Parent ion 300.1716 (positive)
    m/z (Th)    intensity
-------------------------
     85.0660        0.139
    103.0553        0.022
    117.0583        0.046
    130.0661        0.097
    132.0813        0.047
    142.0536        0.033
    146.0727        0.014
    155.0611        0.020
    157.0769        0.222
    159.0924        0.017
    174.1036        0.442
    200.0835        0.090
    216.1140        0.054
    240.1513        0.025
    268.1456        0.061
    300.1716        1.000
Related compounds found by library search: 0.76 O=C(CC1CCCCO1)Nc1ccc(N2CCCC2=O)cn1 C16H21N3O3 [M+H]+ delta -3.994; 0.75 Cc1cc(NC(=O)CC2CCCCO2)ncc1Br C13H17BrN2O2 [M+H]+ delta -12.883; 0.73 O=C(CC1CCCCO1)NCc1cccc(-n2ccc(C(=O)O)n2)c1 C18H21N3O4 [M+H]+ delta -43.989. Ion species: [M+H]+. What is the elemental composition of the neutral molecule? C17H21N3O2. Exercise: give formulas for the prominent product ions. 174.1036 C10H12N3+, 130.0661 C9H8N+, 85.0660 C5H9O+. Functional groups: methoxy; pyridine. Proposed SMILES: COC1(Cc2nc(-c3nccc4c3CCCC4)no2)CCC1. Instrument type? Bruker timsTOF Pro 2. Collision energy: 20/40/60 eV combined. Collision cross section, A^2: 174.3.
